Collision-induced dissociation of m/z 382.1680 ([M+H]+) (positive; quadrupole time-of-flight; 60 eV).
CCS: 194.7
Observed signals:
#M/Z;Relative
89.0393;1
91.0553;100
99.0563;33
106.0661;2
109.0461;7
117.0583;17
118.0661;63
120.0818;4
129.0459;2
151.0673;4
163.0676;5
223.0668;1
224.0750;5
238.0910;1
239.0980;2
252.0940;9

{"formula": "C20H20FN5O2", "smiles": "Cc1cc(-c2noc(CNc3ccccc3CN3CCNC3=O)n2)ccc1F"}
